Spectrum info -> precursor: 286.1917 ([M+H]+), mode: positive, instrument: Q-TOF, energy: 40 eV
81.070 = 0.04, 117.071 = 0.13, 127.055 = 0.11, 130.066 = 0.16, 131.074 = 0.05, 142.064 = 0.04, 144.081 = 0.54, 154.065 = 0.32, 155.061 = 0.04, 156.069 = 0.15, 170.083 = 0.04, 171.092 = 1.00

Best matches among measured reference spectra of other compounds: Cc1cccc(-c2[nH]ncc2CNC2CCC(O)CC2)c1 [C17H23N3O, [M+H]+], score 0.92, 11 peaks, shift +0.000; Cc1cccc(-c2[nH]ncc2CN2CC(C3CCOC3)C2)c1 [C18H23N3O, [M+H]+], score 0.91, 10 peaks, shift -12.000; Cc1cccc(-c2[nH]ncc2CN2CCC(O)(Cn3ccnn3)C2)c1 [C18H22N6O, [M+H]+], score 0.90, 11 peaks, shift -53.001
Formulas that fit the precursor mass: C17H23N3O (+1.1 ppm), C14H24FN3O2 (-2.9 ppm), C7H24FN9S (-5.3 ppm), C12H23F4N3 (+5.7 ppm), C10H20FN9 (+6.5 ppm); 10 CHNOPSFCl formulas within 10 ppm
From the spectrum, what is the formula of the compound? C17H23N3O
Report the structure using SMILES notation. Cc1ccc(-c2n[nH]cc2CNC2CCC(O)CC2)cc1
